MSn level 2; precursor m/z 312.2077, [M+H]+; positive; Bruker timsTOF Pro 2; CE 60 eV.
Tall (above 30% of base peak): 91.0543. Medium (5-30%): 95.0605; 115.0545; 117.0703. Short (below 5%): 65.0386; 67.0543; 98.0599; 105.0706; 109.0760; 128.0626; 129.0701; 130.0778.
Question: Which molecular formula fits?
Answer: C19H25N3O
Question: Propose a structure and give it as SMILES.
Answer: Cn1cc(CCCNC(=O)C2(Cc3ccccc3)CCC2)cn1
